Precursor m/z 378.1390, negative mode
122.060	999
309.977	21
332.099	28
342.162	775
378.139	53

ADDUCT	[M+Cl]-
NEUTRAL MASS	343.1696
FORMULA	C19H22FN3O2
FRAGMENTS	342.162 C19H21FN3O2-
NEUTRAL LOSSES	ClH (hydrogen chloride) to 342.162
SMILES	Cc1ccc(O)c(NC(=O)CN2CCN(c3ccc(F)cc3)CC2)c1
INSTRUMENT	Orbitrap ID-X
COLLISION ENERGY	merged NCE 15/20/60
